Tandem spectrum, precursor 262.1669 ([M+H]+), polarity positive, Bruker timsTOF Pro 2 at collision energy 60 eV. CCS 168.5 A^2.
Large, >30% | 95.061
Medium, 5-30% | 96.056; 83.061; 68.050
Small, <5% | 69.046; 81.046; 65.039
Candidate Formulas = C13H19N5O (+2.5 ppm), C12H24ClN3O (-4.5 ppm), C8H19F4N5 (+7.5 ppm); 7 CHNOPSFCl formulas within 10 ppm
Formula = C13H19N5O
Fragments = 96.056 C4H6N3+, 95.061 C5H7N2+, 83.061 C4H7N2+, 81.046 C4H5N2+, 69.046 C3H5N2+
Smiles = Cc1cnn(CC(=O)Nc2cnn(C(C)(C)C)c2)c1
